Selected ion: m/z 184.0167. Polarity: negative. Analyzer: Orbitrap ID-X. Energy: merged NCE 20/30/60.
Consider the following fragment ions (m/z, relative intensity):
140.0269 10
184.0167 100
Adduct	[M-H]-
Formula	C8H8ClNO2
Rdbe	5
Smiles	O=C(O)CNc1ccccc1Cl
